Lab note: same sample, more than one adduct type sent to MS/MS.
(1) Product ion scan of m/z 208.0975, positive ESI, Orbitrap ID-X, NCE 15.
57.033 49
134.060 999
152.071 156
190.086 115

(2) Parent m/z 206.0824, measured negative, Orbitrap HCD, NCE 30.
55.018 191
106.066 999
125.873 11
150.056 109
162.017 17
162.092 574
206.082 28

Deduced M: 207.0902 from 208.0975 as [M+H]+, 207.0897 from 206.0824 as [M-H]-.
- Based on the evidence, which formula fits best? C11H13NO3
- Major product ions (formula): from the [M+H]+ precursor, 190.086 C11H12NO2+, 152.071 C8H10NO2+, 134.060 C8H8NO+, 57.033 C3H5O+
- Output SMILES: CCC(=O)Nc1ccc(C)cc1C(=O)O
